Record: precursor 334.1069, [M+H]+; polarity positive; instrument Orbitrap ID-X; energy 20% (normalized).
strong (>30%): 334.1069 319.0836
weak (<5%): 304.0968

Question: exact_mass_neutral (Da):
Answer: 333.1001
Question: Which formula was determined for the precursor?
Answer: C20H16NO4+
Question: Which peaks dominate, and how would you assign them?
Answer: 319.0836 C19H13NO4+, 304.0968 C19H14NO3+
Question: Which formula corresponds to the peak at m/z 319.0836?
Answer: C19H13NO4+
Question: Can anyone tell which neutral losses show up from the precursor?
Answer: CH3 (a methyl radical) to 319.0836; CH2O (formaldehyde) to 304.0968
Question: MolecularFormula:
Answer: C20H15NO4
Question: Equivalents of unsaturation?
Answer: 14
Question: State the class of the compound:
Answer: Benzophenanthridine alkaloids
Question: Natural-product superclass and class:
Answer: Alkaloids; Tyrosine alkaloids
Question: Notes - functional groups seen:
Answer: aniline nitrogen, benzene ring
Question: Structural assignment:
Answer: c1cc2c(c3c1OCO3)CN(C)c1c-2ccc2cc3c(cc12)OCO3
Question: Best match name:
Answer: Dihydrosanguinarine
Question: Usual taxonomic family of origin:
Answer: Papaveraceae
